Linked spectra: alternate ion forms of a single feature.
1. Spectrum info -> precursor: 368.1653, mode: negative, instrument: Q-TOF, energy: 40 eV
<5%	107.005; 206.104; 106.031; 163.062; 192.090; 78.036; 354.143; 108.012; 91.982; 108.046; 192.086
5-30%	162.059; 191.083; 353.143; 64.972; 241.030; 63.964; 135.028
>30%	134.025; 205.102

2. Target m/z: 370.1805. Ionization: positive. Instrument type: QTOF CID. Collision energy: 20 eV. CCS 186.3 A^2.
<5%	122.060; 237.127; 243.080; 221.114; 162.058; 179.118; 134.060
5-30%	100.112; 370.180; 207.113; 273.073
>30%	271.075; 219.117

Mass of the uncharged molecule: 369.1726 from 368.1653 as [M-H]-; 369.1732 from 370.1805 as [M+H]+.
Formula	C17H27N3O4S
Fragments	from the [M-H]- precursor, 353.143 C16H23N3O4S-; 191.083 C10H11N2O2-; 162.059 C6H12NO2S-; 134.025 C7H4NO2-; 64.972 HO2S-
Smiles	CCN(CC(=O)Nc1ccc(OC)cc1)S(=O)(=O)N1CCCCCC1
